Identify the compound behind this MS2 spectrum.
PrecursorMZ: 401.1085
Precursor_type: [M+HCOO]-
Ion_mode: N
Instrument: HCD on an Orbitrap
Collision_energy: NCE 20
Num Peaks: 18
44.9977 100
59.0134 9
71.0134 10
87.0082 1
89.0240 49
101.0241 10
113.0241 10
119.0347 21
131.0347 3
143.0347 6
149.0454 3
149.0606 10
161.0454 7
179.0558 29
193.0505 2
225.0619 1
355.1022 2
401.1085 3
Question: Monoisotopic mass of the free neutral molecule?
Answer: 356.1107
Question: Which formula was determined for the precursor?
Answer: C17H21O11-
Question: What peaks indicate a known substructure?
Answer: 113.0241 = hexuronic-acid or hexose ring fragment; 59.0134 = acetate or sugar cross-ring ion
Question: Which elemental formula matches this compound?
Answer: C16H20O9
Question: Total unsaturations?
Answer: 7
Question: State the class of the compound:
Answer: Carbohydrates and carbohydrate conjugates
Question: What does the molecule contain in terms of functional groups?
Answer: lactone, alcohol, glycoside
Question: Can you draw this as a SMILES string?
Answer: C=CC1C2=CCOC(=O)C2=COC1OC1OC(CO)C(O)C(O)C1O
Question: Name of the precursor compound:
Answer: Gentiopicroside
